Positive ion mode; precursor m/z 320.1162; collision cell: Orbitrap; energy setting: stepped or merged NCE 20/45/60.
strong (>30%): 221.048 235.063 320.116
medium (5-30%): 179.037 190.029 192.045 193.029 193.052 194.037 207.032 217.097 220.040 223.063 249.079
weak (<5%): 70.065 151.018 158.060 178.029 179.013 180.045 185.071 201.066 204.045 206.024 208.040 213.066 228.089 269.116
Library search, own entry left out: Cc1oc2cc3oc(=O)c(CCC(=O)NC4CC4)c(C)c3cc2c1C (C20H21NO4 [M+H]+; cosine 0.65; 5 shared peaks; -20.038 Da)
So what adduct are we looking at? [M+H]+
Neutral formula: C16H18ClN3O2
Q: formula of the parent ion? C16H19ClN3O2+
Give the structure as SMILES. c1(OC)ccc2ncc(Cl)c(N(C)CC(=O)NC3CC3)c2c1
